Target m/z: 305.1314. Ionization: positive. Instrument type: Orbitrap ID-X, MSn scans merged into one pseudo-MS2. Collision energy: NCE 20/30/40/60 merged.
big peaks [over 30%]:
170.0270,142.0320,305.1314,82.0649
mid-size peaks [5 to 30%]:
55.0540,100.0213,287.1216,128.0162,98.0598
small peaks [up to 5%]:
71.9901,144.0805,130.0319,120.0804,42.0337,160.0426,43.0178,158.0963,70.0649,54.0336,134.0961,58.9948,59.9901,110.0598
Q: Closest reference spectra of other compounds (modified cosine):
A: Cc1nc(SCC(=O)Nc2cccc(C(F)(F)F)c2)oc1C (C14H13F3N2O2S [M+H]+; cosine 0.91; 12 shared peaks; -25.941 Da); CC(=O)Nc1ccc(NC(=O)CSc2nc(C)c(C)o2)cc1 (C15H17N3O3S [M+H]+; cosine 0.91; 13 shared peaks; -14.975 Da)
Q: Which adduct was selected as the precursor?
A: [M+H]+
Q: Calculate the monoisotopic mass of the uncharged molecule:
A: 304.1245
Q: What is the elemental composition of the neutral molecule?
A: C16H20N2O2S
Q: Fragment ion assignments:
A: 287.1216 C16H19N2OS+, 170.0270 C7H8NO2S+, 144.0805 C10H10N+, 142.0320 C6H8NOS+, 128.0162 C5H6NOS+, 100.0213 C4H6NS+, 98.0598 C5H8NO+, 71.9901 C2H2NS+
Q: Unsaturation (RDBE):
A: 8
Q: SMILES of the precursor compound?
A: CCc1cccc(C)c1NC(=O)CSc1nc(C)c(C)o1
Q: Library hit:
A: 2-[(4,5-dimethyl-1,3-oxazol-2-yl)sulfanyl]-N-(2-ethyl-6-methylphenyl)acetamide
